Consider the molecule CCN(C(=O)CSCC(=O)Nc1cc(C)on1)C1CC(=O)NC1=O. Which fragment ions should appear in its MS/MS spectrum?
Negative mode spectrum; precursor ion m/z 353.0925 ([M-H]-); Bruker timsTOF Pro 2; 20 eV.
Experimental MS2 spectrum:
97.041:5[C4H5N2O-] 139.050:2[C6H7N2O2-] 170.029:3[C7H8NO2S-] 181.060:4 183.078:100[C8H11N2O3-] 213.034:35[C8H9N2O3S-] 255.045:7[C10H11N2O4S-] 353.092:93[C14H17N4O5S-]
